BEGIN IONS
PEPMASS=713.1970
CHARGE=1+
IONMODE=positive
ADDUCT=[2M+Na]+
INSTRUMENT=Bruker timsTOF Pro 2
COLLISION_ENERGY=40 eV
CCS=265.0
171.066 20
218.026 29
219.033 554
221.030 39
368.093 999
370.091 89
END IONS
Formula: C18H19NO4S. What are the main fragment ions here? 368.093 C18H19NNaO4S+. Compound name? 2-[(2,3-dihydro-1,4-benzodioxin-5-yl)methanesulfinyl]-N-(4-methylphenyl)acetamide. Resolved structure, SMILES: Cc1ccc(NC(=O)CS(=O)Cc2cccc3c2OCCO3)cc1.
